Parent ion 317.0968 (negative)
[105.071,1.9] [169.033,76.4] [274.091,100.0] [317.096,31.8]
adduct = [M-H]-
formula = C16H18N2O3S
fragments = 274.091 C15H16NO2S-; 169.033 C8H9O2S-
smiles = Cc1ccc(S(=O)(=O)NC(C(N)=O)c2ccccc2)c(C)c1
instrument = Bruker timsTOF Pro 2
collision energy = 20 eV
ccs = 170.9
